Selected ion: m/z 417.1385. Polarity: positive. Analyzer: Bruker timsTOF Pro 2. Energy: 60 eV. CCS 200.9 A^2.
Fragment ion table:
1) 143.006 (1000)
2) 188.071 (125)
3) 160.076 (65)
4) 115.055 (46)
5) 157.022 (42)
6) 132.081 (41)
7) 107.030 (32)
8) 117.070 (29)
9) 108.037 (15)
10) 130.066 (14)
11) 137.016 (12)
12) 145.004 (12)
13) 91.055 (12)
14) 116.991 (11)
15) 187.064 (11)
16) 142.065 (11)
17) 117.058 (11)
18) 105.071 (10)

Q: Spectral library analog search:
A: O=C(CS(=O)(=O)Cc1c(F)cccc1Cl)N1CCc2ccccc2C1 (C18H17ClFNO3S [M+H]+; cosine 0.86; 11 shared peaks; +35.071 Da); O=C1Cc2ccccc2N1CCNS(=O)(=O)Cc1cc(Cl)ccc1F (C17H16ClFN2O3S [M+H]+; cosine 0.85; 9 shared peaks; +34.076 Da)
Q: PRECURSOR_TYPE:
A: [M+H]+
Q: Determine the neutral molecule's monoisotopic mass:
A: 416.1303
Q: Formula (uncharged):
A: C22H22ClFN2O3
Q: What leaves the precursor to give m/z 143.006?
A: C15H18N2O3
Q: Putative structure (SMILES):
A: COc1cccc2c(=O)c(C)c(C(=O)NC(c3ccc(Cl)cc3F)C(C)C)[nH]c12
